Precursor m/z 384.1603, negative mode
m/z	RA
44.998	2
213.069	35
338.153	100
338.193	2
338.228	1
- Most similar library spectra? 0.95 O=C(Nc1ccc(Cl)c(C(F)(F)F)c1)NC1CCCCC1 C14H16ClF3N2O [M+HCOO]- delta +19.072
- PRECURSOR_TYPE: [M+HCOO]-
- From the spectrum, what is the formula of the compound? C16H25N3O3S
- Which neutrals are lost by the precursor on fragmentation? CH2O2 (formic acid from the adduct) to 338.153
- Any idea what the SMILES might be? CC(C)NS(=O)(=O)c1ccc(NC(=O)NC2CCCCC2)cc1
- MS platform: Orbitrap ID-X
- Energy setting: 20% (normalized)
